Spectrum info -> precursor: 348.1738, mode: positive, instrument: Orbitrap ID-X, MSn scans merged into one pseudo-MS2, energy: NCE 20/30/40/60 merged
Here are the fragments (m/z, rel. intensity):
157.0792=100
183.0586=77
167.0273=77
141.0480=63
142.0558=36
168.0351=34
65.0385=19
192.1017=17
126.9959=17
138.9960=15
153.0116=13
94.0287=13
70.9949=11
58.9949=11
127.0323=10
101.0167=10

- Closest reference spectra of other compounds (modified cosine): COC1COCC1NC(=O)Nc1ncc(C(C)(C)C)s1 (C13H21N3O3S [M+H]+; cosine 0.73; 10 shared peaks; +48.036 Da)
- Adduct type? [M+H]+
- what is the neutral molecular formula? C18H25N3O2S
- Tentative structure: CC(C)(C)c1csc(NC(=O)CC2(n3cccc3)CCOCC2)n1
